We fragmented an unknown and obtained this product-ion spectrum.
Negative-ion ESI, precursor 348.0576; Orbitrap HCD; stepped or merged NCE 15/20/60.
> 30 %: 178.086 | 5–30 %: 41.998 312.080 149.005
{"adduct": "[M-H]-", "formula": "C16H16ClN3O2S", "smiles": "CCCOc1ccc(C(=O)NC(=S)Nc2cccnc2Cl)cc1"}
